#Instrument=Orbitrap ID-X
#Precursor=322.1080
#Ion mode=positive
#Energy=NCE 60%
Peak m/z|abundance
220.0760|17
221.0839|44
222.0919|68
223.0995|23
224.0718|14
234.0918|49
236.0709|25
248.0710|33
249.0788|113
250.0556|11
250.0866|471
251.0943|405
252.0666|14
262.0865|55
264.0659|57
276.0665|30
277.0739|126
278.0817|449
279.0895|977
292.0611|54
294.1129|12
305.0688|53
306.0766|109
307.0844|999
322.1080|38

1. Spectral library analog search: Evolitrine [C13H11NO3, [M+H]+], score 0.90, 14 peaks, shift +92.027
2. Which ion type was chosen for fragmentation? [M]+
3. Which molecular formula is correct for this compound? C19H16NO4+
4. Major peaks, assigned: 307.0844 C18H13NO4+, 279.0895 C17H13NO3+, 278.0817 C17H12NO3+, 251.0943 C16H13NO2+, 250.0866 C16H12NO2+
5. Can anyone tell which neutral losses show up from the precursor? CH3 (a methyl radical) to 307.0844
6. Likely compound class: Alkaloids and derivatives / Protoberberine alkaloids and derivatives
7. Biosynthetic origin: Alkaloids > Tyrosine alkaloids
8. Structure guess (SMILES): COc1cc2c(cc1O)CC[n+]1cc3c4c(ccc3cc1-2)OCO4
9. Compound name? Groenlandicine
10. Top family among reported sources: Ranunculaceae
